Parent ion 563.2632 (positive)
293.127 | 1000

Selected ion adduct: [2M+Na]+
What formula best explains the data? C16H18N2O2
Formula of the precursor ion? C32H36N4NaO4+
Which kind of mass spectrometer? Bruker timsTOF Pro 2
Energy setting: 20 eV
Collision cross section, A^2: 245.1
